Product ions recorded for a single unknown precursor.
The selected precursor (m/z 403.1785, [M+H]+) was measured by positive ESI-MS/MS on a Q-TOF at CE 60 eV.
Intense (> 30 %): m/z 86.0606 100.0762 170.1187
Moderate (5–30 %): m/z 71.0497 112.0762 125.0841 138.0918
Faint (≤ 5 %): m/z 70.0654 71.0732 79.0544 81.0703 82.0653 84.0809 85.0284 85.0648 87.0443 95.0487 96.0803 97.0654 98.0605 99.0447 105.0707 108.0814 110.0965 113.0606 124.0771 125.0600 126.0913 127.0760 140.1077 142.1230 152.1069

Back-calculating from [M+H]+, 403.1785 - 1.0073 yields a neutral mass of 402.1712 Da.
Taking C20H26N4O3S from the 125 candidates at 10 ppm (-3.3 ppm error, RDBE 10).
Fragment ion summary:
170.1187 C9H16NO2+, loss of C11H11N3OS
112.0762 C6H10NO+, loss of C14H17N3O2S
100.0762 C5H10NO+, loss of C15H17N3O2S; methylene-morpholinium
86.0606 C4H8NO+, loss of C16H19N3O2S
71.0497 C4H7O+, loss of C16H20N4O2S
Substructures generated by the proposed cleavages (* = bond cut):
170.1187 *CN1CCOC2(CCCOC2)C1
71.0497 *CCCOC*
Structure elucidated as Cc1ccc(CNC(=O)c2nnc(CN3CCOC4(CCCOC4)C3)s2)cc1; its formula is C20H26N4O3S.
